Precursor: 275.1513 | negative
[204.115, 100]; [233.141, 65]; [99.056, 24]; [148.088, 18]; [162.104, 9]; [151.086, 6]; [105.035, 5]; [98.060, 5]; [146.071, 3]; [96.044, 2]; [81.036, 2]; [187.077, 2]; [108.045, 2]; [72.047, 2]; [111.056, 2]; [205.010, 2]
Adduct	[M-H]-
Formula	C14H20N4O2
Precursor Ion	C14H19N4O2-
Fragments	233.141 C12H17N4O-; 204.115 C11H14N3O-; 99.056 C4H7N2O-
Smiles	CC(=O)N1CC(C(=O)NC2CCCc3nn(C)cc32)C1
Instrument	Bruker timsTOF Pro 2
Collision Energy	40 eV
Ccs	172.2
